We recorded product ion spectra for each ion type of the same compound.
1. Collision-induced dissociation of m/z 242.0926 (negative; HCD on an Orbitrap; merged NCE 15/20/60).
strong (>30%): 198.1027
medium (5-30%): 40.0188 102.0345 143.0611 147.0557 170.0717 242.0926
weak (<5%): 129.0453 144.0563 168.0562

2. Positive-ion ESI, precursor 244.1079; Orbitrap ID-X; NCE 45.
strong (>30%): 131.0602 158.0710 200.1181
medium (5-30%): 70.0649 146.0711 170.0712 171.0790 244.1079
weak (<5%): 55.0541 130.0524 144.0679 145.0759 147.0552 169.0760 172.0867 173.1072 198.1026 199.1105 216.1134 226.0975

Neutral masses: 243.0999 from 242.0926 as [M-H]-, 243.1006 from 244.1079 as [M+H]+.
Q: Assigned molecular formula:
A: C13H13N3O2
Q: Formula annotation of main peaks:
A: from the [M+H]+ precursor, 200.1181 C12H14N3+; 158.0710 C9H8N3+; 146.0711 C8H8N3+; 131.0602 C8H7N2+; 70.0649 C4H8N+
Q: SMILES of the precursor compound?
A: O=C(O)C1CCCN1c1ncnc2ccccc12
